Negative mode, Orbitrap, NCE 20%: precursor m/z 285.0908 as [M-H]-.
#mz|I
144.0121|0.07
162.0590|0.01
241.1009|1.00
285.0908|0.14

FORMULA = C12H18N2O4S
GROUPS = carboxylic acid, sulfonamide, piperidine
NAME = 1-METHYL-4-[(3-METHYLPIPERIDIN-1-YL)SULFONYL]-1H-PYRROLE-2-CARBOXYLIC ACID
SMILES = CC1CCCN(S(=O)(=O)c2cc(C(=O)O)n(C)c2)C1
